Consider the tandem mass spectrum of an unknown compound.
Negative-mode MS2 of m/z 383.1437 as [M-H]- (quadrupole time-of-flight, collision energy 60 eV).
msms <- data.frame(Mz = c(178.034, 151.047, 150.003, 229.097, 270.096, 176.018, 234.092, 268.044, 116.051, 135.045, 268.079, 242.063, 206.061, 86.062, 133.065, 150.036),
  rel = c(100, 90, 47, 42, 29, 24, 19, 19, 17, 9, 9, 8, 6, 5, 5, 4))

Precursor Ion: C21H23N2O3S-
Fragments: 270.096 C16H16NOS-; 268.079 C16H14NOS-; 268.044 C15H10NO2S-; 178.034 C9H8NOS-; 176.018 C9H6NOS-; 151.047 C8H9NS-; 116.051 C8H6N-; 86.062 C4H8NO-
Formula: C21H24N2O3S
Rdbe: 11
Smiles: Cc1ccc(C(=O)Nc2sc3c(c2C(=O)N2CCOCC2)CCCC3)cc1
